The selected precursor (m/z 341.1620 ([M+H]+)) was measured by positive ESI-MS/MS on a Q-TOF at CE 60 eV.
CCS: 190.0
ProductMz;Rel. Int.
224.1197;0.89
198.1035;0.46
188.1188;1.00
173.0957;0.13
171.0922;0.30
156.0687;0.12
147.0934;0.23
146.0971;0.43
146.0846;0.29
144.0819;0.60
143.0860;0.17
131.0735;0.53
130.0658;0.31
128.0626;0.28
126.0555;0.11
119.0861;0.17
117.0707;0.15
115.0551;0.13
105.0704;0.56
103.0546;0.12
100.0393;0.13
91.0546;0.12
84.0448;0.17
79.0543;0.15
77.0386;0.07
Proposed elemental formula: C18H20N4O3. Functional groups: amide; imide; benzene ring; pyrazole. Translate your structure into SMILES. c1(NC(=O)CCN2C(=O)CCC2=O)cc(-c2cc(C)cc(C)c2)n[nH]1.
